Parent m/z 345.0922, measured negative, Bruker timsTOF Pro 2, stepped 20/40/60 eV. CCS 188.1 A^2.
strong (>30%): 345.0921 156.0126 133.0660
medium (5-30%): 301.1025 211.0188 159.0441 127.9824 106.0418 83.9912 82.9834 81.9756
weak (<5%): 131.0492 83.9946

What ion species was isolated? [M-H]-. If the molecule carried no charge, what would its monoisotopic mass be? 346.0987. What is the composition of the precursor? C17H17N2O4S-. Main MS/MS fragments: 156.0126 C6H6NO2S-, 133.0660 C9H9O-, 81.9756 C3NS-. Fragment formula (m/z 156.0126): C6H6NO2S-. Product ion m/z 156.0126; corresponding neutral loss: C11H11NO2. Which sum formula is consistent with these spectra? C17H18N2O4S. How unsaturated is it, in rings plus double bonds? 10. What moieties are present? ester; amide; benzene ring; thiazole. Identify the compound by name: ethyl 2-{[(3,4-dihydro-2H-1-benzopyran-4-yl)formamido]methyl}-1,3-thiazole-4-carboxylate. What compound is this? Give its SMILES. CCOC(=O)c1csc(CNC(=O)C2CCOc3ccccc32)n1.
